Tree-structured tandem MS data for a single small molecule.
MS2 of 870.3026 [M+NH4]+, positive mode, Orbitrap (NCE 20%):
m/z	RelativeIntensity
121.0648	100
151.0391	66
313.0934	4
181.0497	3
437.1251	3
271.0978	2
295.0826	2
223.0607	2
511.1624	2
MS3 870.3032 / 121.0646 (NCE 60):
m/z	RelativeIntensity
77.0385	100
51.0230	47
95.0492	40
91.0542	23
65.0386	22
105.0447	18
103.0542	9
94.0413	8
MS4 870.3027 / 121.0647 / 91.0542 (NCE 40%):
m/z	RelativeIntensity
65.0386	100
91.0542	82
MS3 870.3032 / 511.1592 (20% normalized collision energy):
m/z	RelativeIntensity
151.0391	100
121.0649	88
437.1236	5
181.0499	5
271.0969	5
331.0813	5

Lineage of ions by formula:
C39H52NO21+, minus C31H43NO20 gives C8H9O+, minus CH2O gives C7H7+
C39H52NO21+, minus C12H25NO11 gives C27H27O10+
Q: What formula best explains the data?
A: C39H48O21
Q: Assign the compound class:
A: Hydrolyzable tannins
Q: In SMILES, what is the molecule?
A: COC(=O)C1=COC(OC2OC(CO)C(O)C(O)C2O)C(=CCOC(=O)c2ccc(OC3OC(CO)C(O)C(O)C3O)c(OC)c2)C1CC(=O)OCCc1ccc(O)cc1
